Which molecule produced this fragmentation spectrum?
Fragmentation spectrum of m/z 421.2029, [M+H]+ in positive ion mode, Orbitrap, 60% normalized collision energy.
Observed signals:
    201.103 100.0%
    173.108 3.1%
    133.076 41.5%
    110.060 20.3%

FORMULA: C24H25FN4O2
GROUPS: tertiary amine; benzene ring; pyridine; piperidine; pyrimidine; aryl fluoride
SMILES: Cc1nc2c(C)cccn2c(=O)c1CCN1CCC(c2noc3cc(F)ccc23)CC1
NAME: Ocaperidone
